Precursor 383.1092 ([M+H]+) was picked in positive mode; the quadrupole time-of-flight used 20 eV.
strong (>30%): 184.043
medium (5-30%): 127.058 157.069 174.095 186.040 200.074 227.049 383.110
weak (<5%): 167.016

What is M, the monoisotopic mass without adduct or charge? 382.1021. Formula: C17H22N2O4S2. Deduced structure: O=S1(=O)CC(NC(=O)NC2CCOC3(CCSC3)C2)c2ccccc21.
